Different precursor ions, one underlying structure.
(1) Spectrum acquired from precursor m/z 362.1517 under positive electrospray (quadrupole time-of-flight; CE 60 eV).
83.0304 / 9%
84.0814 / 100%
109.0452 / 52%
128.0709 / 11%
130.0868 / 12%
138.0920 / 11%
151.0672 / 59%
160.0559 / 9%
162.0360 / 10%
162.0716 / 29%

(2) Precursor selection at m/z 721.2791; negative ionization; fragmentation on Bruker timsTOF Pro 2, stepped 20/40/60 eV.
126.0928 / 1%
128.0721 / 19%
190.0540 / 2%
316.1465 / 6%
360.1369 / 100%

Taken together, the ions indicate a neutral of 361.1444 from 362.1517 as [M+H]+; 361.1432 from 721.2791 as [2M-H]-.
{"formula": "C18H20FN3O4", "fragments": "from the [2M-H]- precursor, 360.1369 C18H19FN3O4-, 316.1465 C17H19FN3O2-, 128.0721 C6H10NO2-", "smiles": "Cc1ccc(-c2noc(CCC(=O)N3CCCCC3C(=O)O)n2)cc1F"}
